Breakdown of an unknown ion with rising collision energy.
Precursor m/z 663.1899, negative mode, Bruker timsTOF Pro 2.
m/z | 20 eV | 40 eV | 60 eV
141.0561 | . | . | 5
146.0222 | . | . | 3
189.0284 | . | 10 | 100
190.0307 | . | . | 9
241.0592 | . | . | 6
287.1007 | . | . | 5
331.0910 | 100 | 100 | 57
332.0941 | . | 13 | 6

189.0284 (C7H4F3N2O-) becomes the base peak at high energy, while 331.0910 (C14H14F3N2O4-) holds that role at low energy.
Question: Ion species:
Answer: [2M-H]-
Question: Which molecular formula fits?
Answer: C14H15F3N2O4
Question: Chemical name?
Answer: 2-{4-[5-(trifluoromethyl)pyridine-3-amido]oxan-4-yl}acetic acid
Question: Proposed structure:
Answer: N(C(=O)c1cncc(C(F)(F)F)c1)C1(CC(=O)O)CCOCC1
